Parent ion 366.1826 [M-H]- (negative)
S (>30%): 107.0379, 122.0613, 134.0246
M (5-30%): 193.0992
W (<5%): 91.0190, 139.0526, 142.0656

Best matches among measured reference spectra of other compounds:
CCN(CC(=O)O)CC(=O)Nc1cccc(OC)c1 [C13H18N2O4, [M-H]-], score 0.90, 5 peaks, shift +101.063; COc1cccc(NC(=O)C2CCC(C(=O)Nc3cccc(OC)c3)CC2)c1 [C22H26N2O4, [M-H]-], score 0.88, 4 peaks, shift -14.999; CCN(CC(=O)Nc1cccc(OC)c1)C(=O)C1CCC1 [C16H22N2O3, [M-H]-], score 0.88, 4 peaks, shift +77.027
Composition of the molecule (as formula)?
C21H25N3O3
Fragment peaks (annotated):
193.0992 C10H13N2O2-, 134.0246 C7H4NO2-, 122.0613 C7H8NO-, 107.0379 C6H5NO-
Top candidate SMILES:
COc1cccc(NC(=O)CN(C)C(=O)CN2CCc3ccccc3C2)c1
Instrument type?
Bruker timsTOF Pro 2
Energy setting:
60 eV
CCS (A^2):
194.7
